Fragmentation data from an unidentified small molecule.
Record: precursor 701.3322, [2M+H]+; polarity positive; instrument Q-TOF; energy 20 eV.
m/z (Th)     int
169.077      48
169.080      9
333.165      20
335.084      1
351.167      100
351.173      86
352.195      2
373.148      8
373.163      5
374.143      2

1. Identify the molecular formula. C18H23FN2O4
2. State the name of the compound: 2-(1-{[(5-acetamido-2-fluorophenyl)carbamoyl]methyl}cyclohexyl)acetic acid
3. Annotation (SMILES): c1c(NC(C)=O)ccc(F)c1NC(=O)CC1(CC(=O)O)CCCCC1
